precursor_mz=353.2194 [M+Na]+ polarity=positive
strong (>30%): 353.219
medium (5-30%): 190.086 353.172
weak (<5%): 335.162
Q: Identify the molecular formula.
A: C20H30N2O2
Q: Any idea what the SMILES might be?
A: CC(C)(C)CC(=O)NCC(=O)N1CCCC1CCc1ccccc1
Q: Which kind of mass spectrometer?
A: Orbitrap ID-X
Q: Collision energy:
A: NCE 20
